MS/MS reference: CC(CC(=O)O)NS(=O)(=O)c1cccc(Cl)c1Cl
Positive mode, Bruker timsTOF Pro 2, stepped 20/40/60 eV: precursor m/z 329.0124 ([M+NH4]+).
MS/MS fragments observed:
strong (>30%): 144.962 208.923 251.965
medium (5-30%): 108.985 172.968 252.964
weak (<5%): 74.016
Collision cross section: 168.1
